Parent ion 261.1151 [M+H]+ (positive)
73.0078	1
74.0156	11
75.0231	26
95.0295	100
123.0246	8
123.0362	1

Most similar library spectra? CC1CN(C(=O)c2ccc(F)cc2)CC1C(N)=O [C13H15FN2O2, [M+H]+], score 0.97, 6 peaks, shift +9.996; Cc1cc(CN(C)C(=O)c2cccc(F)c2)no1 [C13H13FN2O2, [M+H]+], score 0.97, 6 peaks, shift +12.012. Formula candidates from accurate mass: C13H13FN4O (+1.9 ppm), C10H14F2N4O2 (-2.5 ppm), C8H13F5N4 (+6.9 ppm); 19 CHNOPSFCl formulas within 10 ppm. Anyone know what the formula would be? C13H13FN4O. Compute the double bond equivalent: 9. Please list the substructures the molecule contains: amide; benzene ring; aryl fluoride. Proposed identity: N-(4-cyclopropyl-5-methyl-4H-1,2,4-triazol-3-yl)-3-fluorobenzamide. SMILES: Cc1nnc(NC(=O)c2cccc(F)c2)n1C1CC1. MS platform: Bruker timsTOF Pro 2. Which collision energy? 60 eV. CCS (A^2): 156.4.
